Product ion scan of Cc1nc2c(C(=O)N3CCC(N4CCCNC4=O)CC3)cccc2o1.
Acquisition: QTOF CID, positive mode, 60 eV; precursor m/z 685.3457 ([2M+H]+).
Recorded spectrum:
Major [above 30% of base peak] | 160.039 [C9H6NO2+] 343.176 [C18H23N4O3+]
Moderate [5-30%] | 166.134 [C9H16N3+] 189.066 [C10H9N2O2+] 260.106
Minor [below 5%] | 101.070 [C4H9N2O+]
CCS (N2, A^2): 249.8
